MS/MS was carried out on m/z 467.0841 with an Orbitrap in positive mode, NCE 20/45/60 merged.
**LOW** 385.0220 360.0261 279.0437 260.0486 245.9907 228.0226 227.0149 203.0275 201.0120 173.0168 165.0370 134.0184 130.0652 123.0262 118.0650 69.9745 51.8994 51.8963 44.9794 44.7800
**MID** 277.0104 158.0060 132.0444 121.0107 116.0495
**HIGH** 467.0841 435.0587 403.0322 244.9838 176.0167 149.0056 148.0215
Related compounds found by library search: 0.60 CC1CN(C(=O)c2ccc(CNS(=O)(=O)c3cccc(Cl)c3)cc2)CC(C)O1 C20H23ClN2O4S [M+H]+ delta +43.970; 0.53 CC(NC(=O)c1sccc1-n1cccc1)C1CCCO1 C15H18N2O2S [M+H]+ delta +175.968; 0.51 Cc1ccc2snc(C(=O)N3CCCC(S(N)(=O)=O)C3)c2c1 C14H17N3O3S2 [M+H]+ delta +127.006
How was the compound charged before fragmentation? [M+H]+
Formula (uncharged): C22H18N4O4S2
Annotate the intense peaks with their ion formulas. 435.0587 C21H15N4O3S2+; 403.0322 C20H11N4O2S2+; 360.0261 C19H10N3OS2+; 203.0275 C10H7N2OS+; 158.0060 C9H4NS+
DBE: 16
Deduced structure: COC(=O)Nc1sc(-c2nc(-c3ccccc3)c(NC(=O)OC)s2)nc1-c1ccccc1
